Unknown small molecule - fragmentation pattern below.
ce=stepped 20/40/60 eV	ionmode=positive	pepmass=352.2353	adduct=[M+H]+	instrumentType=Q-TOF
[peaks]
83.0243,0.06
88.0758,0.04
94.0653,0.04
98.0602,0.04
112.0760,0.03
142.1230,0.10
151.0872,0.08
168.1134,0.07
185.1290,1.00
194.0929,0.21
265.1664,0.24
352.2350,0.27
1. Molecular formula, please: C17H29N5O3
2. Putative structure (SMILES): Cc1noc(C2CCN(C(=O)NC(C)C(C)N3CCOCC3)CC2)n1
3. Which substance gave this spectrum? 4-(3-methyl-1,2,4-oxadiazol-5-yl)-N-[3-(morpholin-4-yl)butan-2-yl]piperidine-1-carboxamide
